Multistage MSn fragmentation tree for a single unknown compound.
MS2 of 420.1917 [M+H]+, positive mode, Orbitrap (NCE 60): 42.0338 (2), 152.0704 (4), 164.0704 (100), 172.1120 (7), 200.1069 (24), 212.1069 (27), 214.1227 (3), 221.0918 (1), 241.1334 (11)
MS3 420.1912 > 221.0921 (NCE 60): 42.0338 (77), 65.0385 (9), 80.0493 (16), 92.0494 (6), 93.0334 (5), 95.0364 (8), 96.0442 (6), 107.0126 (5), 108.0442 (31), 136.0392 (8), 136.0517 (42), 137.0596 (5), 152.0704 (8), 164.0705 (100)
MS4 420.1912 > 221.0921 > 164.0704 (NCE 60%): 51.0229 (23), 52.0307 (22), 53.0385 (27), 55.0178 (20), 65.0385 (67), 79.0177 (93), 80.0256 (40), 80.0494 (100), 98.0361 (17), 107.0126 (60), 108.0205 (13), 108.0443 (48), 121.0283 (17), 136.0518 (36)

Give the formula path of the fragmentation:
C24H26N3O4+ -(C13H13NO)-> C11H13N2O3+ -(C2H3NO)-> C9H10NO2+
FORMULA	C24H25N3O4
SMILES	Cc1cc(C)c2[nH]c3c(c(=O)c2c1)CN(CC(=O)Nc1ccc2c(c1)OCCO2)CC3
